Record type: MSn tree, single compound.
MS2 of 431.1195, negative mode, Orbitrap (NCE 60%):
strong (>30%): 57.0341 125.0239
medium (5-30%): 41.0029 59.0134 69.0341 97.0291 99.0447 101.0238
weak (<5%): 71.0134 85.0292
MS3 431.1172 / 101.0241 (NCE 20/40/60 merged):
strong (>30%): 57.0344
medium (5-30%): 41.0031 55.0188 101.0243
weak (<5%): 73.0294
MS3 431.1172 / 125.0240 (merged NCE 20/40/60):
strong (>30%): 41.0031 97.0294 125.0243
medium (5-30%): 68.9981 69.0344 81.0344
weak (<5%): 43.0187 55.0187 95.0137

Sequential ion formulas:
C18H23O12-, minus C14H18O9 gives C4H5O3-
C18H23O12-, minus C12H18O9 gives C6H5O3-
Selected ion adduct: [M-H]-. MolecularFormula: C18H24O12. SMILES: Cc1occc(=O)c1OC1OC(COC(=O)CC(C)(O)CC(=O)O)C(O)C(O)C1O. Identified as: Licoagroside B. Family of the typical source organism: Fabaceae.
